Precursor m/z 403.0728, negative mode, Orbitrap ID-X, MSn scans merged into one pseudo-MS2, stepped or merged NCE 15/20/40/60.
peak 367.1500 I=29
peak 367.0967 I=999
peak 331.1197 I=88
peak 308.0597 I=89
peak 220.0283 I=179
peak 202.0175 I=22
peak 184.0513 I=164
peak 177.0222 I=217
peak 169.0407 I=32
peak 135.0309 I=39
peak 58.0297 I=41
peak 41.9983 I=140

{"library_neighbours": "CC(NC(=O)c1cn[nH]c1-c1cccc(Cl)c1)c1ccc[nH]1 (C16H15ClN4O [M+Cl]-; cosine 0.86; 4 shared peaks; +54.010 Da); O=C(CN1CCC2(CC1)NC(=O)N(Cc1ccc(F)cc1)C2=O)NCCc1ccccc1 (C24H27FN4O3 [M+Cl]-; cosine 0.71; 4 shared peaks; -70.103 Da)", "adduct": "[M+Cl]-", "formula": "C19H17ClN4O2", "fragments": "367.0967 C19H16ClN4O2-; 331.1197 C19H15N4O2-; 308.0597 C17H11ClN3O-; 220.0283 C10H7ClN3O-; 184.0513 C10H6N3O-; 177.0222 C9H6ClN2-; 58.0297 C2H4NO-; 41.9983 CNO-", "groups": "amide; benzene ring; pyrazole; aryl chloride", "smiles": "NC(=O)CC(NC(=O)c1cn[nH]c1-c1ccccc1Cl)c1ccccc1"}
